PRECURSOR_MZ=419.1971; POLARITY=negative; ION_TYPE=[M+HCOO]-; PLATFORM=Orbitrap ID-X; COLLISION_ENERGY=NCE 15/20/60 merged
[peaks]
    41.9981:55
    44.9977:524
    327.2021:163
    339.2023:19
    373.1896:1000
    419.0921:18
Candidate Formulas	C16H30N4O4S (+0.3 ppm), C24H26N2O2 (-1.4 ppm), C14H32FN2O6P (+1.9 ppm), C18H32Cl2N4 (-4.0 ppm); 28 CHNOPSFCl formulas within 5 ppm
Formula	C16H30N4O4S
Fragments	373.1896 C16H29N4O4S-, 41.9981 CNO-
Neutral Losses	CH2O2 (formic acid from the adduct) to 373.1896
Groups	amide, primary amine, urea, thioether
Smiles	NCCOCCOCCNC(=O)CCCCC1SCC2NC(=O)NC21
